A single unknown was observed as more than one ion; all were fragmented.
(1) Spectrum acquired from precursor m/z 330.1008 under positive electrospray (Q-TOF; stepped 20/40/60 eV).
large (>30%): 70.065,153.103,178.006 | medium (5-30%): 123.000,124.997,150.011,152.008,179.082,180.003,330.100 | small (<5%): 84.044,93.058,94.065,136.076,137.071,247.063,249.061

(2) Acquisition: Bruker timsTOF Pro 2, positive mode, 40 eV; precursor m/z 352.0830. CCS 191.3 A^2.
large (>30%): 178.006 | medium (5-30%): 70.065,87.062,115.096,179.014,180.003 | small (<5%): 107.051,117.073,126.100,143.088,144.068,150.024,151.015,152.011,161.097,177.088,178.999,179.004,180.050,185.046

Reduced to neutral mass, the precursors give 329.0935 from 330.1008 as [M+H]+; 329.0938 from 352.0830 as [M+Na]+.
{"formula": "C17H16ClN3O2", "fragments": "from the [M+Na]+ precursor, 178.006 C9H5ClNO+; 70.065 C4H8N+", "smiles": "c1(C(=O)N2CCCC2c2cc(C)on2)cc2cc(Cl)ccc2[nH]1", "name": "5-chloro-2-[2-(5-methyl-1,2-oxazol-3-yl)pyrrolidine-1-carbonyl]-1H-indole"}
